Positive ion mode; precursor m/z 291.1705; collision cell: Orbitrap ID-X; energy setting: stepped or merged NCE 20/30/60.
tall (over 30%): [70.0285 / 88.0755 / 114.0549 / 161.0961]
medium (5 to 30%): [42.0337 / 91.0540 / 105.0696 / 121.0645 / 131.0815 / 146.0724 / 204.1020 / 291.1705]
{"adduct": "[M+H]+", "formula": "C16H22N2O3", "groups": "methoxy, urea, benzene ring, morpholine", "smiles": "COc1ccccc1C1(CNC(=O)N2CCOCC2)CC1"}
